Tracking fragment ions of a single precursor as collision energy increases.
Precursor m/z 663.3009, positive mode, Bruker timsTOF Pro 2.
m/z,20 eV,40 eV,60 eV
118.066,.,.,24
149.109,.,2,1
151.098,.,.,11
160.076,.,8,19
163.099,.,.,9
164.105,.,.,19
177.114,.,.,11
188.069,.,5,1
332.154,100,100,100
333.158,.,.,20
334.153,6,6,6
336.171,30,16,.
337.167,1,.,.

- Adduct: [2M+H]+
- Label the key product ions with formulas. 332.154 C16H22N5OS+, 177.114 C9H13N4+, 151.098 C7H11N4+
- What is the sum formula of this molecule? C16H21N5OS
- Molecular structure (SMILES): O=C(CN1CCn2c(nnc2C2CC2)C1)NCCc1ccsc1
